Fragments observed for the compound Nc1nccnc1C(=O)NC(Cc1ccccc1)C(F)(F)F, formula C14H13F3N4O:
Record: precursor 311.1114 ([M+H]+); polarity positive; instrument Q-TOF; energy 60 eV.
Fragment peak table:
- SMALL PEAKS [up to 5%]: 96.0554 [C4H6N3+]; 133.0460
- MID-SIZE PEAKS [5 to 30%]: 109.0453
- BIG PEAKS [over 30%]: 67.0295; 94.0405 [C4H4N3+]
Collision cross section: 170.2
